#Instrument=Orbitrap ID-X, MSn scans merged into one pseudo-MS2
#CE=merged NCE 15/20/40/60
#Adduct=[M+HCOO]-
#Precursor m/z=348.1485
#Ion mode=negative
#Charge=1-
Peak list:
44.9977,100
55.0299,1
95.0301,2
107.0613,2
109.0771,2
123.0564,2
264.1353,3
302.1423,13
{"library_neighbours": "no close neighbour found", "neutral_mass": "303.1495", "candidate_formulas": "C12H19F2N5O2 (-1.3 ppm), C15H18FN5O (+2.5 ppm), C11H23F2NO6 (+3.1 ppm); 10 CHNOPSFCl formulas within 5 ppm", "formula": "C15H18FN5O", "fragments": "302.1423 C15H17FN5O-", "groups": "amide; benzene ring; aryl fluoride", "smiles": "CC(NC(=O)C1CCNc2c1nnn2C)c1ccc(F)cc1"}
